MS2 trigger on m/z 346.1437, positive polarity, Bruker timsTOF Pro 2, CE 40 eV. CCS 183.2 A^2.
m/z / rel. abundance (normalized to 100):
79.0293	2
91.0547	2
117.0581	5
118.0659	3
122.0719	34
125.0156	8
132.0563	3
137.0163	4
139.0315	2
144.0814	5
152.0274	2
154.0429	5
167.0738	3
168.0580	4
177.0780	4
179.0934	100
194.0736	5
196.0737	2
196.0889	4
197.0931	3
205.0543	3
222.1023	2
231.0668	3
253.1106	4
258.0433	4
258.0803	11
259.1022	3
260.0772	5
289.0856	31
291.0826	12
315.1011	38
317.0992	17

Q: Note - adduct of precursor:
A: [M+H]+
Q: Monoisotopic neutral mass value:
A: 345.1356
Q: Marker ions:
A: 125.0156 = chlorobenzyl
Q: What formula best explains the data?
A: C17H20ClN5O
Q: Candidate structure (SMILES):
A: c1(Cl)ccccc1C1CN(c2ccc(C(=O)NC)nn2)CCN1C
